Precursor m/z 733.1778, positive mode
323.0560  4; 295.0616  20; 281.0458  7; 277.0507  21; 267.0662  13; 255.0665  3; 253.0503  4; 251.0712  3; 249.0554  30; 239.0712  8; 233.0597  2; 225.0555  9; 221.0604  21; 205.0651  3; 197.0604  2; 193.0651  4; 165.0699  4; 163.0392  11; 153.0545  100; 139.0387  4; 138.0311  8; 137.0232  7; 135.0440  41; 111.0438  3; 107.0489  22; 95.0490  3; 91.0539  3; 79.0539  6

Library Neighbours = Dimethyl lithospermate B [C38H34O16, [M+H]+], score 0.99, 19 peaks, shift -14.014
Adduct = [M+H]+
Neutral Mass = 732.1690
Formula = C37H32O16
Fragments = 249.0554 C16H9O3+; 221.0604 C15H9O2+; 153.0545 C8H9O3+; 135.0440 C8H7O2+; 107.0489 C7H7O+
Diagnostic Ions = 163.0392 = caffeoyl acylium; 107.0489 = hydroxybenzyl
Class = Phenylpropanoids and polyketides / 2-arylbenzofuran flavonoids
Smiles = C(c1ccc(O)c(O)c1)C(OC(=O)C1c2c(C=CC(=O)OC(Cc3ccc(O)c(O)c3)C(=O)OC)ccc(O)c2OC1c1ccc(O)c(O)c1)C(=O)O
Name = 9'-Methyl lithospermate B
Instrument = Orbitrap ID-X
Collision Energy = NCE 60
